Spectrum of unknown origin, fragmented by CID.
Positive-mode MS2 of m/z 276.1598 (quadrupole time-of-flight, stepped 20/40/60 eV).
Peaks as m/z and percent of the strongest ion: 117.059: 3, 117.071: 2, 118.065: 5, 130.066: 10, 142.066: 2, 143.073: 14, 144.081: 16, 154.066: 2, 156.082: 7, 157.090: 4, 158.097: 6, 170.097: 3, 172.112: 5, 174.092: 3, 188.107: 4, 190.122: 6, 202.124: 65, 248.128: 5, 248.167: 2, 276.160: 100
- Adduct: [M+H]+
- neutral_monoisotopic_mass: 275.1521
- Precursor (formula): C16H22NO3+
- What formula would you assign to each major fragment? 248.128 C14H18NO3+, 202.124 C13H16NO+, 190.122 C12H16NO+, 158.097 C11H12N+, 156.082 C11H10N+, 144.081 C10H10N+, 143.073 C10H9N+, 130.066 C9H8N+
- State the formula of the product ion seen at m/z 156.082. C11H10N+
- Loss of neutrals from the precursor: C2H4 (ethylene) to 248.128, C3H6O2 (C3H6O2 (methyl acetate or propionic acid)) to 202.124
- Formula: C16H21NO3
- What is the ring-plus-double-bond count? 7
- What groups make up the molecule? amide, benzene ring
- Structure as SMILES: O=C(COCC)N1CC2(CCOCC2)c2ccccc21
